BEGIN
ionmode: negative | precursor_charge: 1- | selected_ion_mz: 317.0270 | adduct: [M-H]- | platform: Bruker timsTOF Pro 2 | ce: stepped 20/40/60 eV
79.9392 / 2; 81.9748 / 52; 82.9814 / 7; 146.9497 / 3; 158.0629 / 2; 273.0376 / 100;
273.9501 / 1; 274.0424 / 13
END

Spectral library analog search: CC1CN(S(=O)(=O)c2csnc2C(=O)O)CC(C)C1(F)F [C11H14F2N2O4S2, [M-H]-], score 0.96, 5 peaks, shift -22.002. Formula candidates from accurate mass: C11H14N2O5S2 (-0.4 ppm), C7H10F3N4O5P (+0.6 ppm), C9H8F2N6O3S (-1.2 ppm), C11H6N6O6 (-1.9 ppm), C16H9ClF2N2O (-9.0 ppm); 92 CHNOPSFCl formulas within 10 ppm. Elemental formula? C11H14N2O5S2. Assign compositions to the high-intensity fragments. 273.0376 C10H13N2O3S2-; 81.9748 C3NS-. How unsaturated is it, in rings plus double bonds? 6. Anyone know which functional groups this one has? carboxylic acid, sulfonamide, pyrrolidine. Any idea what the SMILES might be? CC12COCC1CN(S(=O)(=O)c1csnc1C(=O)O)C2.
